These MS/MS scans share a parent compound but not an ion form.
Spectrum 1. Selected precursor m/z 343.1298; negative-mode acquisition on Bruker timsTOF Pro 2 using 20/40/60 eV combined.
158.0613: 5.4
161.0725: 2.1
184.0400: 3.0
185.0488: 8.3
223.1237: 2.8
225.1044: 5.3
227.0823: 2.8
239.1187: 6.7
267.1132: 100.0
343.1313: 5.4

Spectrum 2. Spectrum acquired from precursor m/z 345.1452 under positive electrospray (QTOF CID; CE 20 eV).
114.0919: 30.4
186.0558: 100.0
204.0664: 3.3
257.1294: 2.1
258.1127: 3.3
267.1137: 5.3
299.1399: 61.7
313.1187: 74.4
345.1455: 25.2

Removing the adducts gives 344.1371 from 343.1298 as [M-H]-, 344.1379 from 345.1452 as [M+H]+.
Formula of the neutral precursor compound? C18H20N2O5
Annotate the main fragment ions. from the [M+H]+ precursor, 313.1187 C17H17N2O4+; 299.1399 C17H19N2O3+; 267.1137 C16H15N2O2+; 186.0558 C11H8NO2+; 114.0919 C6H12NO+
Structural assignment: COCC1(C(=O)O)CCCN1C(=O)c1nc(C)oc1-c1ccccc1
Annotated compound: 2-(methoxymethyl)-1-(2-methyl-5-phenyl-1,3-oxazole-4-carbonyl)pyrrolidine-2-carboxylic acid
